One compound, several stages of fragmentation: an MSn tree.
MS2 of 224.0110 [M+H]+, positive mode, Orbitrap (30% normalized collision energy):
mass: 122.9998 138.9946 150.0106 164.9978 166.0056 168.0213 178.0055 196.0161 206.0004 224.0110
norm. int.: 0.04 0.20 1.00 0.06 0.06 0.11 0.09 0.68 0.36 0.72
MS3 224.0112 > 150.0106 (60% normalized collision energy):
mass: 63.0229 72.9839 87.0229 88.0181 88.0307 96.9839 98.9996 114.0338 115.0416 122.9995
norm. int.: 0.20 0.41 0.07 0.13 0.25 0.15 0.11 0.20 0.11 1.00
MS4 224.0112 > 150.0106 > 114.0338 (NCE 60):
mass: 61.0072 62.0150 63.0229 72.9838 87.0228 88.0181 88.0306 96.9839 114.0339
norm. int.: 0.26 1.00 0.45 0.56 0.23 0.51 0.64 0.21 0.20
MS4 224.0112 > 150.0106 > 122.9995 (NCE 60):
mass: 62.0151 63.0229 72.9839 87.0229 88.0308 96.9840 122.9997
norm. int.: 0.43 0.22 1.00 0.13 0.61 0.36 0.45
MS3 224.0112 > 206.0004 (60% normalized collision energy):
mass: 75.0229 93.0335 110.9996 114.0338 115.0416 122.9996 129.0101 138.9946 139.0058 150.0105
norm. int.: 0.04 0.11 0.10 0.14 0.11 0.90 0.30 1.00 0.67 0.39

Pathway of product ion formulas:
C10H7ClNO3+ -(C2H2O3)-> C8H5ClN+ -(ClH)-> C8H4N+
C10H7ClNO3+ -(C2H2O3)-> C8H5ClN+ -(CHN)-> C7H4Cl+
C10H7ClNO3+ -(H2O)-> C10H5ClNO2+
Q: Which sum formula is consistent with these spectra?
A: C10H6ClNO3
Q: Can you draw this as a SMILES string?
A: O=C(O)c1ncoc1-c1ccccc1Cl
